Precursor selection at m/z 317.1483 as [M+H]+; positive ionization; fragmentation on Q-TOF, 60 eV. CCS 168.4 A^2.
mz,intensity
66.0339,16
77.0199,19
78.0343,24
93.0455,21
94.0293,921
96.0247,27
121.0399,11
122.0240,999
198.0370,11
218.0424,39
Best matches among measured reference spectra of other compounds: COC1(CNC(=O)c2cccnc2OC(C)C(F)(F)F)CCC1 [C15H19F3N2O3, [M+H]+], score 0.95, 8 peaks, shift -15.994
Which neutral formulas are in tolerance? C11H25ClN2O6 (+2.9 ppm), C15H19F3N2O2 (+3.7 ppm), C12H20N4O6 (+8.7 ppm), C20H19F3 (-9.1 ppm); 44 CHNOPSFCl formulas within 10 ppm
Which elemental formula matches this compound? C15H19F3N2O2
Functional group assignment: amide, pyridine, trifluoromethyl
Identify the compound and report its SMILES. CC(Oc1ncccc1C(=O)NCC1(C)CCC1)C(F)(F)F
